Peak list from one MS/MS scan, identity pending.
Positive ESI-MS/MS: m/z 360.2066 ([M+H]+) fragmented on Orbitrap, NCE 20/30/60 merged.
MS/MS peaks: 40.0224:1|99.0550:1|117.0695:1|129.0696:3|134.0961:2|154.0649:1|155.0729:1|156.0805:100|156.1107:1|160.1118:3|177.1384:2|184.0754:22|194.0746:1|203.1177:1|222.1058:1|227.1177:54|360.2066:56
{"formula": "C23H25N3O", "rdbe": "13", "groups": "amide, tertiary amine, benzene ring", "smiles": "c1(-n2cccc2CC(=O)NCCN2CCc3ccccc3C2)ccccc1", "name": "2-(1-PHENYL-1H-PYRROL-2-YL)-N-[2-(1,2,3,4-TETRAHYDROISOQUINOLIN-2-YL)ETHYL]ACETAMIDE"}
